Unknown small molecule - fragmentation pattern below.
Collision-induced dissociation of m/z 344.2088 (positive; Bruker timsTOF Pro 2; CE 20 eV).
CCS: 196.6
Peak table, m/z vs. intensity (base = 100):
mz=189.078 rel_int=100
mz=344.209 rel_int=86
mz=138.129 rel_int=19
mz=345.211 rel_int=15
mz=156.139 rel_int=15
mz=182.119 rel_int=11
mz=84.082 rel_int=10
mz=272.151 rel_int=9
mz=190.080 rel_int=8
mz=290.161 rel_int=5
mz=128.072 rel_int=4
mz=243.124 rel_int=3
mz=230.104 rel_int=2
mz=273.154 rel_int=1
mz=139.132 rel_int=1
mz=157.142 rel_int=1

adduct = [M+H]+
neutral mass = 343.2008
precursor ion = C18H26N5O2+
fragments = 189.078 C9H9N4O+, 156.139 C9H18NO+, 138.129 C9H16N+
diagnostic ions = 84.082 = tetrahydropyridinium (piperidine type)
formula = C18H25N5O2
rdbe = 9
groups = urea, pyridine, piperidine, pyrazole
smiles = Cc1nn(C)c2ncc(NC(=O)N3CCC(OC4CCC4)CC3)cc12
